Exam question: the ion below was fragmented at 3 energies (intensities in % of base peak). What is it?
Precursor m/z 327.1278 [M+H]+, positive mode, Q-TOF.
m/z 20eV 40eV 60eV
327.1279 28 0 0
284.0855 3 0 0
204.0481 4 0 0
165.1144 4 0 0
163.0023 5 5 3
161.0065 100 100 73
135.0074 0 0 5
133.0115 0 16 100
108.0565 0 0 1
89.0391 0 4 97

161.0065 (C9H5OS+) is most intense at low collision energy but is overtaken by 133.0115 (C8H5S+) at high collision energy.
Write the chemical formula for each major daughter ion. 161.0065 C9H5OS+, 133.0115 C8H5S+
Empirical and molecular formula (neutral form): C17H18N4OS
Best-matching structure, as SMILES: N1(c2cnn(C)c2)CCN(C(=O)c2cc3ccccc3s2)CC1
